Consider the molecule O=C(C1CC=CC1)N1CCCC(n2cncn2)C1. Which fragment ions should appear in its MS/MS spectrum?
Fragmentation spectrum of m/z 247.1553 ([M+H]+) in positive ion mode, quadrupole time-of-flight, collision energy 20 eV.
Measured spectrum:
Dominant: 84.0811 178.1231 | Intermediate: 153.1137 247.1556 | Minor: 95.0492
CCS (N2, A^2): 156.5
